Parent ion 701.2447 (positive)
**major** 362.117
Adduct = [2M+Na]+
Formula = C20H18FNO3
Fragments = 362.117 C20H18FNNaO3+
Rdbe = 12
Instrument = Bruker timsTOF Pro 2
Collision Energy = 20 eV
Ccs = 262.5
